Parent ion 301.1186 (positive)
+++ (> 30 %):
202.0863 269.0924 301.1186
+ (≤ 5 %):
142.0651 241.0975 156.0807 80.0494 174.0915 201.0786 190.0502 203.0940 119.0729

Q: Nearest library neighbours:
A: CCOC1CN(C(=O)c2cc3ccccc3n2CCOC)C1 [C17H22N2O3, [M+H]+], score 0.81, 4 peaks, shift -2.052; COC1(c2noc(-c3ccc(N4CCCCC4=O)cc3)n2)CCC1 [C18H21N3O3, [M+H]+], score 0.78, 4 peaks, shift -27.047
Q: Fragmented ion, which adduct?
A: [M+H]+
Q: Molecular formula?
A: C16H16N2O4
Q: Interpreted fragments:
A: 269.0924 C15H13N2O3+; 202.0863 C12H12NO2+
Q: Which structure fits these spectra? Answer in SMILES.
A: COC(=O)C1=C(N)OC2=C(C(=O)CCC2)C1c1cccnc1
Q: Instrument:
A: Orbitrap ID-X
Q: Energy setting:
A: stepped or merged NCE 20/30/60
